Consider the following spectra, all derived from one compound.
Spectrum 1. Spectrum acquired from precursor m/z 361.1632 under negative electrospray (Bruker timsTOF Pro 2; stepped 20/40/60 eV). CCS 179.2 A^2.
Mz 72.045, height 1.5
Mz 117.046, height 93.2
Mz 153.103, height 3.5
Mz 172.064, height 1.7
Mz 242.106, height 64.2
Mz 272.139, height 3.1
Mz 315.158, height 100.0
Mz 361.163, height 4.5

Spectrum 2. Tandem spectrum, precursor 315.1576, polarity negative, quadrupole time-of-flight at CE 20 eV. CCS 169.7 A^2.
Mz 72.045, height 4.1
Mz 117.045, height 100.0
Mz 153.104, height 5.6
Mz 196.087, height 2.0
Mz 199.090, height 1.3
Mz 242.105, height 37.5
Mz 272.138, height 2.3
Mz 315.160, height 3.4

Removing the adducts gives 316.1650 from 361.1632 as [M+HCOO]-; 316.1649 from 315.1576 as [M-H]-.
{"formula": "C15H20N6O2", "fragments": "from the [M+HCOO]- precursor, 315.158 C15H19N6O2-; 242.106 C12H12N5O-; 153.103 C8H13N2O-; 117.046 C7H5N2-", "smiles": "c1cccc(-n2nnnc2N2CCCC(O)(CC(=O)NC)C2)c1"}
